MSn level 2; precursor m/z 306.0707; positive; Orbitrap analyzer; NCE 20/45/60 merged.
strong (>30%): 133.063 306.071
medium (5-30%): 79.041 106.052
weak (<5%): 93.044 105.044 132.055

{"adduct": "[M+H]+", "formula": "C14H12FN3O2S", "fragments": "133.063 C7H7N3+", "smiles": "c1(NS(=O)(=O)c2ccc(F)cc2C)ccn2nccc2c1"}
